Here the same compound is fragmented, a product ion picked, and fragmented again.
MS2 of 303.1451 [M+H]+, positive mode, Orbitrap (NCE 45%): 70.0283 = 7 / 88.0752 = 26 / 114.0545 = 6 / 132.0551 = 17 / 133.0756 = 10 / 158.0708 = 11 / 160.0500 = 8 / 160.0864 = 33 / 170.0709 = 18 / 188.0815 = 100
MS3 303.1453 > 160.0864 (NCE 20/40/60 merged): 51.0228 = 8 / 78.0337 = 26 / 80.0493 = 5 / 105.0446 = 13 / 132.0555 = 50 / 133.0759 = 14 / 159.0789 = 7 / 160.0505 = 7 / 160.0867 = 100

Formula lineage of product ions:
C15H19N4O3+ -(C6H9NO3)-> C9H10N3+
1. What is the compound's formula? C15H18N4O3
2. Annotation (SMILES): N#Cc1ccncc1N1CCOC(C(=O)N2CCOCC2)C1
